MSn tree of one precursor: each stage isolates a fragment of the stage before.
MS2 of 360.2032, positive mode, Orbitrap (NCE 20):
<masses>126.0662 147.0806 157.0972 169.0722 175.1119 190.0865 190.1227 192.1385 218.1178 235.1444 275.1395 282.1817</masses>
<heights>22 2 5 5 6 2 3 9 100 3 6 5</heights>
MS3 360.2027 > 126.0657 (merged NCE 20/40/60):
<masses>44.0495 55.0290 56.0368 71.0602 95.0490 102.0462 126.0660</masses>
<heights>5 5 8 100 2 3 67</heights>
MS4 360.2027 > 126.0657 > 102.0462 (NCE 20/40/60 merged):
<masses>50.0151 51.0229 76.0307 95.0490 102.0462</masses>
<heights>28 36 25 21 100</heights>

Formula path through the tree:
C18H26N5O3+ -(C13H18N2O2)-> C5H8N3O+
{"adduct": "[M+H]+", "formula": "C18H25N5O3", "smiles": "COc1cccc(C2CCN(C(=O)NCc3nc(N(C)C)no3)CC2)c1"}
